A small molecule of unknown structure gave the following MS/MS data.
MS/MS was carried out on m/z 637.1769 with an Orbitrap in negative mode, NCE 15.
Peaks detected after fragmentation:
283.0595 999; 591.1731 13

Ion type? [M+HCOO]-. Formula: C28H32O14. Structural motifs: phenol, alcohol, methoxy, glycoside, benzene ring. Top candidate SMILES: COc1ccc(-c2coc3cc(OC4OC(COC5OC(C)C(O)C(O)C5O)C(O)C(O)C4O)cc(O)c3c2=O)cc1.
